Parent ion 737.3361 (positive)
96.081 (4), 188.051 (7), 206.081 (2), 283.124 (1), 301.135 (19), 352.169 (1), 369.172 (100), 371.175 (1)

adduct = [2M+H]+
formula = C20H21FN4O2
precursor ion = C40H43F2N8O4+
rdbe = 12
groups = amide, alcohol, benzene ring, imidazole, aryl fluoride
smiles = O=C(NC1CC(Cn2ccnc2)CC1O)c1c[nH]cc1-c1ccc(F)cc1
instrument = Bruker timsTOF Pro 2
collision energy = 20/40/60 eV combined
ccs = 262.0
